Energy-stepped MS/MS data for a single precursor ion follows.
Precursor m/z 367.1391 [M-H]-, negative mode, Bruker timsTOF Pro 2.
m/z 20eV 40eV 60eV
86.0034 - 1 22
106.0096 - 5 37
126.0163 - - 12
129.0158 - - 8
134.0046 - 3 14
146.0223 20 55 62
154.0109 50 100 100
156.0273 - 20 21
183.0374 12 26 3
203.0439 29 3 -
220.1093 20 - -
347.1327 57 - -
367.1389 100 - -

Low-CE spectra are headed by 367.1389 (C17H18F3N4O2-); high-CE spectra are headed by 154.0109 (C7H2F2NO-).
FRAGMENTS	347.1327 C17H17F2N4O2-, 220.1093 C11H14N3O2-, 203.0439 C8H6F3N2O-, 183.0374 C8H5F2N2O-, 154.0109 C7H2F2NO-, 146.0223 C6H3F3N-, 134.0046 C7HFNO-, 126.0163 C6H2F2N-
FORMULA	C17H19F3N4O2
SMILES	Cc1nn(C)c(C)c1CCC(=O)NCC(=O)Nc1ccc(F)c(F)c1F
